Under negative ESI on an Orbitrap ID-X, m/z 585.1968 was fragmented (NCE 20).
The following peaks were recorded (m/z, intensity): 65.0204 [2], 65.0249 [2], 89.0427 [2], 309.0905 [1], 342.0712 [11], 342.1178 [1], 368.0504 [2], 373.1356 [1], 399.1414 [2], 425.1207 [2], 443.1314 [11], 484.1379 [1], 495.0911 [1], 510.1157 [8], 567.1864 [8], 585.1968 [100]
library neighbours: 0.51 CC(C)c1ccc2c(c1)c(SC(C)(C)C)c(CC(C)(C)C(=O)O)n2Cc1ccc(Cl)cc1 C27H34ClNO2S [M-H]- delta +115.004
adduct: [M-H]-
formula: C34H35ClN2O3S
fragments: 567.1864 C34H32ClN2O2S-; 342.0712 C19H17ClNOS-
class: Organoheterocyclic compounds > Quinolines and derivatives
groups: carboxylic acid, thioether, benzene ring, pyridine, indole, aryl chloride
name: Quiflapon
smiles: CC(C)(C)Sc1c(CC(C)(C)C(=O)O)n(Cc2ccc(Cl)cc2)c2ccc(OCc3ccc4ccccc4n3)cc12
